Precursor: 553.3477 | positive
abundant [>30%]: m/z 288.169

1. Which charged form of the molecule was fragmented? [2M+Na]+
2. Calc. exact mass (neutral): 265.1790
3. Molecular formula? C14H23N3O2
4. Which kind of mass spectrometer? Bruker timsTOF Pro 2
5. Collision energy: 40 eV
6. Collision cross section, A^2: 252.3
